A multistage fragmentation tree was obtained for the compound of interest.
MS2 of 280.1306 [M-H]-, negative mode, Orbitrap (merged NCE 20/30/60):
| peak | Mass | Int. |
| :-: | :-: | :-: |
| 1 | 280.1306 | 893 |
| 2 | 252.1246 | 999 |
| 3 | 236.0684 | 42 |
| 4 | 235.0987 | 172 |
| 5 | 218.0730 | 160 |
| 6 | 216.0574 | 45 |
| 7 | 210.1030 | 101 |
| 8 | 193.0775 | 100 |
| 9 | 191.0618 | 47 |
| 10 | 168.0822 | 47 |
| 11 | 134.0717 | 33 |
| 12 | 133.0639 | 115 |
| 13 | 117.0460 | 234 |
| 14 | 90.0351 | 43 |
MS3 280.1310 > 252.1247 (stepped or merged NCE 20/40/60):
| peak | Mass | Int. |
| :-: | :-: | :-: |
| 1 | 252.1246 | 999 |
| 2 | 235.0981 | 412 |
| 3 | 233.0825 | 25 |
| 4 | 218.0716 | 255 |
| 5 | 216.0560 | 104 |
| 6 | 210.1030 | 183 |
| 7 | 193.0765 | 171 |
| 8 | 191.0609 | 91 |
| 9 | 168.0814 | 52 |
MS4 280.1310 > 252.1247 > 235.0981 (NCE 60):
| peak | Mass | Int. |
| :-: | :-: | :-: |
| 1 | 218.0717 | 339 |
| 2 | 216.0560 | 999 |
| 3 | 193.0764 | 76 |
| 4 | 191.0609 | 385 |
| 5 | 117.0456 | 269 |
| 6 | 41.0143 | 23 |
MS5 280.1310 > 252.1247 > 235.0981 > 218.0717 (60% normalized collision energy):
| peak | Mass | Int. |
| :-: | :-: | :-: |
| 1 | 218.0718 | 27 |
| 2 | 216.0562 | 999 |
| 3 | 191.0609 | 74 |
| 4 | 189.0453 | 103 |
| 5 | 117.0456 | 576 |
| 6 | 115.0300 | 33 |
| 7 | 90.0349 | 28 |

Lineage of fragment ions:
C14H14N7- -(N2)-> C14H14N5- -(H3N)-> C14H11N4- -(H3N)-> C14H8N3-
Question: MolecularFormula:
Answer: C14H15N7
Question: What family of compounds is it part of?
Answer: Benzenoids > Benzene and substituted derivatives > Phenylhydrazines
Question: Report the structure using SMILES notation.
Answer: N=C(N)c1ccc(N=NNc2ccc(C(=N)N)cc2)cc1
Question: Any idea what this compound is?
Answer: Diminazene
